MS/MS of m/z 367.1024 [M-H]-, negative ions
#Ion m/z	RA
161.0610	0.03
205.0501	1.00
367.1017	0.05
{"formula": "C17H20O9", "fragments": "205.0501 C11H9O4-, 161.0610 C10H9O2-", "neutral_losses": "C6H10O5 (an anhydrohexose) to 205.0501", "name": "Cnidioside A", "smiles": "O=C(O)CCc1cc2ccoc2cc1OC1OC(CO)C(O)C(O)C1O", "main_family": "Apiaceae", "instrument": "Orbitrap ID-X", "collision_energy": "NCE 20"}
